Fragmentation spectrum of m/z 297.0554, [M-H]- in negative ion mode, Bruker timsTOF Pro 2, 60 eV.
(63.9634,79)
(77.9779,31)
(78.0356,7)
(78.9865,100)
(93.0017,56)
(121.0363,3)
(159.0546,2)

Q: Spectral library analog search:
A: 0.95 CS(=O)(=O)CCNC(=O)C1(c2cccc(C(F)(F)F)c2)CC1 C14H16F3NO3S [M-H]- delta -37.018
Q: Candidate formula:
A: C12H14N2O5S
Q: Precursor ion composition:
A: C12H13N2O5S-
Q: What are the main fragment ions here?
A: 93.0017 C2H5O2S-, 78.9865 CH3O2S-, 63.9634 O2S-
Q: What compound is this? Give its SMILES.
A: O=C(NC1CCCS(=O)(=O)C1)c1ccc(C(=O)O)nc1
